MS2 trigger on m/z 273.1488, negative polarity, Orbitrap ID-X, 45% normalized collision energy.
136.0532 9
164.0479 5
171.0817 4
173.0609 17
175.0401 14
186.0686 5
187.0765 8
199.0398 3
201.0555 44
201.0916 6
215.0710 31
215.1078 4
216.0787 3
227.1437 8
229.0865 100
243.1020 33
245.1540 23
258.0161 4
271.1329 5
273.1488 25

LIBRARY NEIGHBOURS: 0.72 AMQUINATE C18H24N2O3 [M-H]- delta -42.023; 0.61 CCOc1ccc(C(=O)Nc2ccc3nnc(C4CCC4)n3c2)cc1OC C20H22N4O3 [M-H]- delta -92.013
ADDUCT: [M-H]-
FORMULA: C17H22O3
FRAGMENTS: 245.1540 C16H21O2-, 243.1020 C15H15O3-, 229.0865 C14H13O3-, 215.0710 C13H11O3-, 201.0555 C12H9O3-
GROUPS: aldehyde, phenol, benzene ring
SMILES: CCC(C)C=C(C)C=Cc1cc(O)c(C)c(O)c1C=O
